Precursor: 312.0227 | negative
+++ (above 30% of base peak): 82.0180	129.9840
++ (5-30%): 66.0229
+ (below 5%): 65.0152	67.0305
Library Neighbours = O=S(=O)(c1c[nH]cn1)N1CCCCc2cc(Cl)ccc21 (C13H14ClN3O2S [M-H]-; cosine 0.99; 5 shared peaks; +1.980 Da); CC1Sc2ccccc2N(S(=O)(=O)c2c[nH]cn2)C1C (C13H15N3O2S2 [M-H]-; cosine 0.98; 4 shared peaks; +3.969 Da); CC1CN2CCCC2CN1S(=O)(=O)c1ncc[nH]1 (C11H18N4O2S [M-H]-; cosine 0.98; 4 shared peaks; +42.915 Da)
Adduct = [M-H]-
Neutral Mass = 313.0288
Candidate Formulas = C12H12ClN3O3S (+3.8 ppm), C7H13Cl2N7OS (+6.5 ppm), C9H10ClF2N3O5 (+7.3 ppm), C9H13ClF5NOS (-8.6 ppm); 78 CHNOPSFCl formulas within 10 ppm
Formula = C12H12ClN3O3S
Fragments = 67.0305 C3H3N2-; 66.0229 C3H2N2-; 65.0152 C3HN2-
Smiles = Clc1cccc2c1OC(C)CN2S(=O)(=O)c1c[nH]cn1
Instrument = Bruker timsTOF Pro 2
Collision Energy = 40 eV
Ccs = 162.5
